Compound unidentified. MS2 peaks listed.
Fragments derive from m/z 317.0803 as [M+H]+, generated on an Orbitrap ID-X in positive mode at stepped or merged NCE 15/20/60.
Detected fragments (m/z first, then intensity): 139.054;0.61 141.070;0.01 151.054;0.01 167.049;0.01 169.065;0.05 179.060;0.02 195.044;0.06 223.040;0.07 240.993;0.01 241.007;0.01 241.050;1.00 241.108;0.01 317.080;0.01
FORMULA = C20H12O4
SMILES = O=C(Oc1ccccc1)c1cc2c(ccc3ccccc32)oc1=O
